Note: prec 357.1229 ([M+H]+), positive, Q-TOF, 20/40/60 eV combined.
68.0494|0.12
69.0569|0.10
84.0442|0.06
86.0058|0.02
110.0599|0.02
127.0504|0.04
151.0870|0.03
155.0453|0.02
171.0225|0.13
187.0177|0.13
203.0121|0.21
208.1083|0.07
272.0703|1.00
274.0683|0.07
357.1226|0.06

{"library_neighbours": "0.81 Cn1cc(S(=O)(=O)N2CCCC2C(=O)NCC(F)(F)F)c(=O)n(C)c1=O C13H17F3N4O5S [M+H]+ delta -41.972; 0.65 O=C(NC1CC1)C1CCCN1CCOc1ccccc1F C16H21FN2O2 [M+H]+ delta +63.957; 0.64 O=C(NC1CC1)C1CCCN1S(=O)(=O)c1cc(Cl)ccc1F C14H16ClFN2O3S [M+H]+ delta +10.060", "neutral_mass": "356.1154", "formula": "C14H20N4O5S", "fragments": "272.0703 C10H14N3O4S+, 203.0121 C6H7N2O4S+, 171.0225 C6H7N2O2S+", "smiles": "Cn1cc(S(=O)(=O)N2CCCC2C(=O)NC2CC2)c(=O)n(C)c1=O"}
